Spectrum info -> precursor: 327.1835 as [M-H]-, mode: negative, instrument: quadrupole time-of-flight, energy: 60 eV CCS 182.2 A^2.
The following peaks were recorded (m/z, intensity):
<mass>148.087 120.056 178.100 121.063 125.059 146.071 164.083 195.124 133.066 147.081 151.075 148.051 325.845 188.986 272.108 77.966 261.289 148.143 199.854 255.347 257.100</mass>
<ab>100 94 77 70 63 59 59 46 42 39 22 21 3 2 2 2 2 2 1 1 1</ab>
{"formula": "C18H24N4O2", "smiles": "COCc1n[nH]c(C2CCCCN2C(=O)c2cc(C)ccc2C)n1", "name": "1-(2,5-dimethylbenzoyl)-2-[3-(methoxymethyl)-1H-1,2,4-triazol-5-yl]piperidine"}
